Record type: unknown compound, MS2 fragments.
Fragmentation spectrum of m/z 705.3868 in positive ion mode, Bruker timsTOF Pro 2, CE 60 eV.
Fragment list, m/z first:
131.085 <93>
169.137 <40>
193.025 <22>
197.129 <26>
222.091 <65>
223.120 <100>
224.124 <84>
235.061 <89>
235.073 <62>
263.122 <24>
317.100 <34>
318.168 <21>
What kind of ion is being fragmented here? [2M+H]+. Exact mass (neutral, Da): 352.1899. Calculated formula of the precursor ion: C40H49N8O4+. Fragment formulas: 223.120 C10H15N4O2+, 131.085 C10H11+. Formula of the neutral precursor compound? C20H24N4O2. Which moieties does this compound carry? amide, benzene ring. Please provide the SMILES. O=C(c1cn(C2CCOC2)nn1)N(C1CC1)C1CCCc2ccccc21.
